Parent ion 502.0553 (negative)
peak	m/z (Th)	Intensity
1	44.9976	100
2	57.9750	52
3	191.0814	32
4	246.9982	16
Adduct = [M+HCOO]-
Formula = C18H17F2N3O5S2
Smiles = COc1ccc(CN(c2ncns2)S(=O)(=O)c2cc(F)c(CO)cc2F)c(OC)c1
Instrument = Orbitrap ID-X
Collision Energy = 60% (normalized)
